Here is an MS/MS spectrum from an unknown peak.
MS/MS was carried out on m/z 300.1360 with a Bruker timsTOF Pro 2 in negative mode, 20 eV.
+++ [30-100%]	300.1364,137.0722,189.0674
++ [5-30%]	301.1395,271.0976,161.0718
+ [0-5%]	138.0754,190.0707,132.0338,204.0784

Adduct [M-H]- -> M = 300.1360 + 1.0073 = 301.1433 Da
10 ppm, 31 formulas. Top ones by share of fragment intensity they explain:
C16H19N3O3 +2.1 ppm, 87%
C10H20N7O2P +5.5 ppm, 89%
C9H16FN9O2 +7.2 ppm, 89%
Equal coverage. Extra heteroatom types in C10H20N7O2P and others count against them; C16H19N3O3 stands (+2.1 ppm, RDBE 9).
Proposed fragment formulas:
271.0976 C14H13N3O3-, loss of C2H5
189.0674 C10H9N2O2-, loss of C6H9NO
161.0718 C9H9N2O-, loss of C7H9NO2
Rough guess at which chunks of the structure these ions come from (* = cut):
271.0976 *Oc1ccc(-c2nnc(NC(=O)C3CCCC3)o2)cc1
189.0674 *c1nnc(-c2ccc(OCC)cc2)o1
Best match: N-[5-(4-ethoxyphenyl)-1,3,4-oxadiazol-2-yl]cyclopentanecarboxamide (C16H19N3O3), SMILES O=C(Nc1nnc(-c2ccc(OCC)cc2)o1)C1CCCC1
